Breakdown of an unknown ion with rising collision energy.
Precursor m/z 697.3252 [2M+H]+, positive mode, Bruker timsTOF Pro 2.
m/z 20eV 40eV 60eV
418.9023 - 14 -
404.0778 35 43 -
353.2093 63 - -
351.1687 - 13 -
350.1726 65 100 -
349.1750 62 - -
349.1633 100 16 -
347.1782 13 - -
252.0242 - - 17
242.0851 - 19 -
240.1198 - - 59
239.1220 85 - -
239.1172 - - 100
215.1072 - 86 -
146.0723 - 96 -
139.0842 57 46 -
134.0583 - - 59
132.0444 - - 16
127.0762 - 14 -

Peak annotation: 239.1172 C15H15N2O+; 146.0723 C8H8N3+; 134.0583 C8H8NO+; 132.0444 C8H6NO+
Predicted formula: C20H20N4O2
Title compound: 3-{[(5-cyclopropyl-1,2,4-oxadiazol-3-yl)methyl]amino}-N-methyl-N-phenylbenzamide
Structure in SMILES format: CN(C(=O)c1cccc(NCc2noc(C3CC3)n2)c1)c1ccccc1
